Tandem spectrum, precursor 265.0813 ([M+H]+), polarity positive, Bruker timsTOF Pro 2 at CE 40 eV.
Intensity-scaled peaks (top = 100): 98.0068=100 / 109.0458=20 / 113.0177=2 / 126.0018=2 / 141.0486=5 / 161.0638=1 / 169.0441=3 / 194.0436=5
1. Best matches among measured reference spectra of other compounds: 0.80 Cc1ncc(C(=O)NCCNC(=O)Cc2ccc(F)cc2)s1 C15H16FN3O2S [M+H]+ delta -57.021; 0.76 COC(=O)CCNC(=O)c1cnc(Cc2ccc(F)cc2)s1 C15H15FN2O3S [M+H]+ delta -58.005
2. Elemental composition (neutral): C13H13FN2OS
3. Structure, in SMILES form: CCNC(=O)c1cnc(Cc2ccc(F)cc2)s1
